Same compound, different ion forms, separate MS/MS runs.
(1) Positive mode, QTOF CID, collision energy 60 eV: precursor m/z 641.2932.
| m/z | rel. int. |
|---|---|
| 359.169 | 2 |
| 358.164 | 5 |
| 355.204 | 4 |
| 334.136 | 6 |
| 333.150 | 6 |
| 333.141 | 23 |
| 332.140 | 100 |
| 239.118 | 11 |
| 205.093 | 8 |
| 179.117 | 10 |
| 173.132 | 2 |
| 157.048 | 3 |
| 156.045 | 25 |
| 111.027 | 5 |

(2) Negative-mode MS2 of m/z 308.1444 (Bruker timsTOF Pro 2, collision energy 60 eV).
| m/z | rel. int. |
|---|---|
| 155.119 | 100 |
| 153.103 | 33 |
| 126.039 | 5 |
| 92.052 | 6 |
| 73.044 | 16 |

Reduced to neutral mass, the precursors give 309.1520 from 641.2932 as [2M+Na]+; 309.1517 from 308.1444 as [M-H]-.
Question: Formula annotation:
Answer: C15H23N3O2S
Question: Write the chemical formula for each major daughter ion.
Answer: from the [2M+Na]+ precursor, 332.140 C15H23N3NaO2S+
Question: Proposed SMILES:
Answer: Cc1ccc(CNC(=O)NCC(=O)NC2CCCCC2)s1
Question: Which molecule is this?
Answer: N-cyclohexyl-2-({[(5-methylthiophen-2-yl)methyl]carbamoyl}amino)acetamide
